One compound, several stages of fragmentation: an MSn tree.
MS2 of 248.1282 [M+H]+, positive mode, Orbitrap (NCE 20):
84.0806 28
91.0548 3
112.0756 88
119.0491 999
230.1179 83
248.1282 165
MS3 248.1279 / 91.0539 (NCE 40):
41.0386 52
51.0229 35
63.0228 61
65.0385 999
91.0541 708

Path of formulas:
C14H18NO3+, minus C7H11NO3 gives C7H7+
1. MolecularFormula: C14H17NO3
2. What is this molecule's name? 1-(4-methylbenzoyl)piperidine-3-carboxylic acid
3. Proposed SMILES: O=C(O)C1CCCN(C(=O)c2ccc(C)cc2)C1
